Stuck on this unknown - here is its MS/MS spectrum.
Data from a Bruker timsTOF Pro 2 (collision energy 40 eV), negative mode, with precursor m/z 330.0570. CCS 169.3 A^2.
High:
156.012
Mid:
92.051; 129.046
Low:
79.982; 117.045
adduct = [M-H]-
formula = C15H13N3O4S
smiles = O=C(O)c1ccc2[nH]c(CNS(=O)(=O)c3ccccc3)nc2c1
